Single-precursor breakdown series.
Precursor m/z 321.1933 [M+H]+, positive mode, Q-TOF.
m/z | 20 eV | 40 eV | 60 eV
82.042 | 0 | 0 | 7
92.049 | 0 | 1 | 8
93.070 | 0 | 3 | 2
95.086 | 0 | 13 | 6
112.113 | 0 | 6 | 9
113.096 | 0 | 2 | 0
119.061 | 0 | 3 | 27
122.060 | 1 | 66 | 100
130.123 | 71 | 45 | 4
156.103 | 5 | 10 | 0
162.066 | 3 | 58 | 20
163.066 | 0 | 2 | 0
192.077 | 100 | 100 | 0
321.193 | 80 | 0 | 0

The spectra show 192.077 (C9H10N3O2+) as the strongest signal at low energy, with 122.060 (C7H8NO+) taking its place at high energy.
1. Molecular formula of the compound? C16H24N4O3
2. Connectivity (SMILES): CC1CN(C(=O)NCc2ncc3c(n2)CCOC3)CC1(C)CO
